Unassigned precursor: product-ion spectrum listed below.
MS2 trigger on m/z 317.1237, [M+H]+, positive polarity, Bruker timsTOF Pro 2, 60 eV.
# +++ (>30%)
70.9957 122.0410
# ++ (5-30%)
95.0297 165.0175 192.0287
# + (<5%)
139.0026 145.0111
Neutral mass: 316.1158
What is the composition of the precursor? C16H18FN4S+
Which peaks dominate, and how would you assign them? 192.0287 C10H7FNS+; 95.0297 C6H4F+
Fragment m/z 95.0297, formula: C6H4F+
Elemental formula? C16H17FN4S
Calc. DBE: 10
Substructures: secondary amine, benzene ring, pyrazole, thiazole, aryl fluoride
Enter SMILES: CC(Cn1cccn1)NCc1csc(-c2ccc(F)cc2)n1
